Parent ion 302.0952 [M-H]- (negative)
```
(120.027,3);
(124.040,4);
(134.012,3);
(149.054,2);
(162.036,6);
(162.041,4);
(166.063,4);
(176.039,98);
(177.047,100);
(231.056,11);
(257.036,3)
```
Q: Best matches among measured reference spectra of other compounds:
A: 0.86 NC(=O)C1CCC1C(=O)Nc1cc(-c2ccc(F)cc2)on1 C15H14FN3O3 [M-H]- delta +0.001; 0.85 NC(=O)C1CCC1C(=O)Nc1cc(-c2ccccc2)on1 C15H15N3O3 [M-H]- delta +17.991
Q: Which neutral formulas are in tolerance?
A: C15H14FN3O3 (+1.8 ppm), C11H23Cl2NO4 (+6.8 ppm), C9H23Cl2N5S (-8.7 ppm), C9H19ClFN3O5 (+9.1 ppm); 47 CHNOPSFCl formulas within 10 ppm
Q: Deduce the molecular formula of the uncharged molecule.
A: C15H14FN3O3
Q: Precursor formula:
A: C15H13FN3O3-
Q: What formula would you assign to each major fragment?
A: 162.036 C9H5FNO-; 134.012 C6H2N2O2-; 124.040 C6H6NO2-
Q: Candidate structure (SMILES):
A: c1(NC(=O)C2CCC2C(N)=O)cc(-c2cccc(F)c2)on1
Q: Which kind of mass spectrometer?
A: Bruker timsTOF Pro 2
Q: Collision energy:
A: 40 eV
Q: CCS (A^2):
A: 173.4
